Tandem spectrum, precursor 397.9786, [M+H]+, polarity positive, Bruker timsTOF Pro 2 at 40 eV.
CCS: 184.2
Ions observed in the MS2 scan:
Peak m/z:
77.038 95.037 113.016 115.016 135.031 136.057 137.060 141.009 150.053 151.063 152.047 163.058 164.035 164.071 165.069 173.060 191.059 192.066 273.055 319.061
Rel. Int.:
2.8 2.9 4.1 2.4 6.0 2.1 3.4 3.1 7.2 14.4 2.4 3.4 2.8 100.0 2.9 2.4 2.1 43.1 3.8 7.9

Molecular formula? C16H13BrClNO4. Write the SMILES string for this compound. O=C(COc1ccc(Cl)cc1)Nc1cc2c(cc1Br)OCCO2.
